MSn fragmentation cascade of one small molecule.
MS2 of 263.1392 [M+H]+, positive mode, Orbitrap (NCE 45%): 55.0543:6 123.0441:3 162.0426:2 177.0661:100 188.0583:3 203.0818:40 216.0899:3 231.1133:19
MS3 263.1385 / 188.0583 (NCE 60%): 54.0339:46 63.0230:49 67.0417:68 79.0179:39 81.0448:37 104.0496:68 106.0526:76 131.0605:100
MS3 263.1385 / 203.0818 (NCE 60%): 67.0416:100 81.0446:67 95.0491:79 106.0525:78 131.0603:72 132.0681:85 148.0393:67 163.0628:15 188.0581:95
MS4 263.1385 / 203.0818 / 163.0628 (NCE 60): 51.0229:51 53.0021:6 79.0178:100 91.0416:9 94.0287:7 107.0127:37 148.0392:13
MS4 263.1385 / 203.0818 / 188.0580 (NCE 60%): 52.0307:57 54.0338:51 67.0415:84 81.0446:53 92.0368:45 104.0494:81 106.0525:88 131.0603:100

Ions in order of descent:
C14H19N2O3+, minus C4H11O gives C10H8N2O2+
C14H19N2O3+, minus C3H8O gives C11H11N2O2+, minus C2H2N gives C9H9NO2+
C14H19N2O3+, minus C3H8O gives C11H11N2O2+, minus CH3 gives C10H8N2O2+
Provide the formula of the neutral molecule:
C14H18N2O3
Structure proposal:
COc1ccc2oc(N3CCC(OC)CC3)nc2c1
